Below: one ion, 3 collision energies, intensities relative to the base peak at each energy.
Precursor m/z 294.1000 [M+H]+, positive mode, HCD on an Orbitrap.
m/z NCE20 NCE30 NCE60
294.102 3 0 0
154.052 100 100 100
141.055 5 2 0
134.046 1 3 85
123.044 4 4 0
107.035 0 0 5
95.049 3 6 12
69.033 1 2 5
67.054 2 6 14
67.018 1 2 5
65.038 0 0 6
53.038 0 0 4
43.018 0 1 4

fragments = 154.052 C5H5FN5+; 134.046 C5H4N5+; 95.049 C6H7O+; 67.054 C5H7+
formula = C12H12FN5O3
smiles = C#CC1(CO)OC(n2cnc3c(N)nc(F)nc32)CC1O
name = Islatravir
